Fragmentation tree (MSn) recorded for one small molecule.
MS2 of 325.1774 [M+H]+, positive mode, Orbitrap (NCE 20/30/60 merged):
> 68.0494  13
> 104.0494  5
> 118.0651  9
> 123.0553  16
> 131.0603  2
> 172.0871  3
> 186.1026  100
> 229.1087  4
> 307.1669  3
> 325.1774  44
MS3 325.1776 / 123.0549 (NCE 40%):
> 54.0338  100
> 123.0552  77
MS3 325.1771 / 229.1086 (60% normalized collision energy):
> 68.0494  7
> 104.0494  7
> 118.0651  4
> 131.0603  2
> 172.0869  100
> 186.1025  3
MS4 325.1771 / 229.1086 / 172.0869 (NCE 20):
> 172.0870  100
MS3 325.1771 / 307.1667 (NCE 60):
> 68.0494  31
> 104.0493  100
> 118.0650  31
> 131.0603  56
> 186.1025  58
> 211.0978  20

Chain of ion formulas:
C17H21N6O+, minus C11H14N4 gives C6H7N2O+
C17H21N6O+, minus C5H8N2 gives C12H13N4O+, minus C2H3NO gives C10H10N3+
C17H21N6O+, minus H2O gives C17H19N6+
{"formula": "C17H20N6O", "smiles": "Cc1cc(C(=O)NCCc2nnc(-c3ccccc3)n2C)n(C)n1"}
